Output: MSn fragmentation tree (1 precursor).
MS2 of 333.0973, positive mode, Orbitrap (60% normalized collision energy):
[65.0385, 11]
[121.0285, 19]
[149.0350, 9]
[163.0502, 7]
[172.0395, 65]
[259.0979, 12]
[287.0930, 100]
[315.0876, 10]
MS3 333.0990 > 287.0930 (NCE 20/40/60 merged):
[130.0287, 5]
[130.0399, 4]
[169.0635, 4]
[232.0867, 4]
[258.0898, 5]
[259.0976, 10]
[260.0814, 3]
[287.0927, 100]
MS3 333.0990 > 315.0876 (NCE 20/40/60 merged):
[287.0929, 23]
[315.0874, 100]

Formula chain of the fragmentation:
C18H13N4O3+ -(CH2O2)-> C17H11N4O+
C18H13N4O3+ -(H2O)-> C18H11N4O2+
ADDUCT: [M+H-H2O]+
FORMULA: C18H14N4O4
CLASS: Benzenoids > Benzene and substituted derivatives > Benzoic acids and derivatives
NAME: Bisanilinopyrimidine, 3q
SMILES: O=C(O)c1cccc(Nc2nccc(Nc3ccccc3C(=O)O)n2)c1
